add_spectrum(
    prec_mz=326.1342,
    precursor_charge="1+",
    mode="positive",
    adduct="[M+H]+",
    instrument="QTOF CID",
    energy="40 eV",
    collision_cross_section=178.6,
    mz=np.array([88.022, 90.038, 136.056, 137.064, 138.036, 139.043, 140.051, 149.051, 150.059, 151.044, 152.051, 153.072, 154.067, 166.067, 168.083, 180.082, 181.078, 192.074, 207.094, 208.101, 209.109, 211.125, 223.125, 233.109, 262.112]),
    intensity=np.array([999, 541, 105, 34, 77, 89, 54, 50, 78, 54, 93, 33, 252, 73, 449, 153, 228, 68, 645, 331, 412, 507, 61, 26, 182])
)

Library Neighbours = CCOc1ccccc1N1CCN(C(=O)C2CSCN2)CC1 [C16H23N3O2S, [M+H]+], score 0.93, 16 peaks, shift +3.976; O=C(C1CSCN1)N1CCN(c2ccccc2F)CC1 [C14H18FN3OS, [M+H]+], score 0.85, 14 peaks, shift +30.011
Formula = C15H20FN3O2S
Groups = amide, methoxy, secondary amine, aniline nitrogen, thioether, benzene ring, piperazine
Smiles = COc1cc(F)ccc1N1CCN(C(=O)C2CSCN2)CC1
